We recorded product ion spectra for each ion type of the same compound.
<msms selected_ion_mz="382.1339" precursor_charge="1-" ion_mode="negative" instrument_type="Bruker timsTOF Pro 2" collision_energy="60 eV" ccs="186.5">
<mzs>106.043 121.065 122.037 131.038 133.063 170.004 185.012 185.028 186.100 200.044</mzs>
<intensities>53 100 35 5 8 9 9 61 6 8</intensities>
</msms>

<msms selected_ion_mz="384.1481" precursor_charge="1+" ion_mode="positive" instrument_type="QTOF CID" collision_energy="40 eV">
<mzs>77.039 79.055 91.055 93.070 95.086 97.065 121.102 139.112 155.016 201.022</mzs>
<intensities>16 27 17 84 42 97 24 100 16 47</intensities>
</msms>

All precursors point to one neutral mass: 383.1412 from 382.1339 as [M-H]-, 383.1408 from 384.1481 as [M+H]+.
{"formula": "C18H25NO6S", "fragments": "from the [M-H]- precursor, 185.028 C8H9O3S-, 170.004 C7H6O3S-, 122.037 C7H6O2-, 121.065 C8H9O-, 106.043 C7H6O-", "smiles": "COc1ccc(S(=O)(=O)NC2C3CCCOC3C2(C)C)c(CC(=O)O)c1", "name": "2-[2-({8,8-dimethyl-2-oxabicyclo[4.2.0]octan-7-yl}sulfamoyl)-5-methoxyphenyl]acetic acid"}
